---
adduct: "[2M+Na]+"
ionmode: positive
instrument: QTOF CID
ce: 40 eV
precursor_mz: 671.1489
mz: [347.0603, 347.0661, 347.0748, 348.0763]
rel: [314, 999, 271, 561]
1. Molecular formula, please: C14H14ClFN4O2
